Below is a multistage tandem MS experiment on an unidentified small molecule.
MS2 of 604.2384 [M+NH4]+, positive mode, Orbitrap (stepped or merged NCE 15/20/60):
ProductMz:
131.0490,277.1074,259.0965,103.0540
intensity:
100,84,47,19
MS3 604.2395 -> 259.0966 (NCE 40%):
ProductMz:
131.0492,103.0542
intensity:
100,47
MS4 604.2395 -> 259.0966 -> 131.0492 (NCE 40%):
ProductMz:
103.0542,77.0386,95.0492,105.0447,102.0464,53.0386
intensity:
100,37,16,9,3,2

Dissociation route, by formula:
C30H38NO12+ -(C15H23NO8)-> C15H15O4+ -(C6H8O3)-> C9H7O+
{"formula": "C30H34O12", "class": "Cinnamic acid esters", "smiles": "CC1OC(OCC2OC(OC(=O)C=Cc3ccccc3)C(O)C(O)C2O)C(OC(=O)C=Cc2ccccc2)C(O)C1O"}
